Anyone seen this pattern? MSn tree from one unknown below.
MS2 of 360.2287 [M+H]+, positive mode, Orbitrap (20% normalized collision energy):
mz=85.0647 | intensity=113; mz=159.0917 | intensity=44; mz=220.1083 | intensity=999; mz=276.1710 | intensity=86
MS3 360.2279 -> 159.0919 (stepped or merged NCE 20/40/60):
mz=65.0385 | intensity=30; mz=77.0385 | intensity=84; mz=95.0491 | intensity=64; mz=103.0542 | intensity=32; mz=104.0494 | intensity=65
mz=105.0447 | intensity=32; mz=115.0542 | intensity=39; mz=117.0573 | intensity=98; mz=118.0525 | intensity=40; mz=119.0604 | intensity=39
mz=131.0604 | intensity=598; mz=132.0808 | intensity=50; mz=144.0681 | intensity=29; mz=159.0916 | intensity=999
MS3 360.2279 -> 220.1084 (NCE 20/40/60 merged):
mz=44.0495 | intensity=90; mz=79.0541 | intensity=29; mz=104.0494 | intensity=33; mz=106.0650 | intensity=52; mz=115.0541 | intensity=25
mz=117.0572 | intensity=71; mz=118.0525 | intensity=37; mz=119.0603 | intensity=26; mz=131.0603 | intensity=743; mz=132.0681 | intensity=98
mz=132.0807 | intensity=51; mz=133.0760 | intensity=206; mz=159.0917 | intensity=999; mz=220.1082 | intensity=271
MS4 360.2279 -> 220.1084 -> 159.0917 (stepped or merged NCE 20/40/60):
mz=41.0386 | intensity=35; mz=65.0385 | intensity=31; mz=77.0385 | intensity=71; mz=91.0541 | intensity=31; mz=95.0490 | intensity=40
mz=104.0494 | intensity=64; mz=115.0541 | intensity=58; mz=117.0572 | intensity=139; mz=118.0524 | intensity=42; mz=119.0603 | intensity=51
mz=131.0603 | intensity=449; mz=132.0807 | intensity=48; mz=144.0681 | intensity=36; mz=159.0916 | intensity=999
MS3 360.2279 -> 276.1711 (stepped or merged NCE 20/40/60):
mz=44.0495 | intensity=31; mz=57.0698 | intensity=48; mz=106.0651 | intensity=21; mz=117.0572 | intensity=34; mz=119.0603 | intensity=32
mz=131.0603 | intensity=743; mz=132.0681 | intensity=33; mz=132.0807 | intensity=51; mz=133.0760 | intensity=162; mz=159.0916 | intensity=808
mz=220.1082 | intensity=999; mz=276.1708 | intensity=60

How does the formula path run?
C20H30N3O3+ -(C10H19NO3)-> C10H11N2+
C20H30N3O3+ -(C9H16O)-> C11H14N3O2+ -(CH3NO2)-> C10H11N2+
C20H30N3O3+ -(C5H8O)-> C15H22N3O2+
1. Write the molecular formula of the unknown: C20H29N3O3
2. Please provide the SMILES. CC(Cc1cccc2c1cnn2C1CCCCO1)NC(=O)OC(C)(C)C
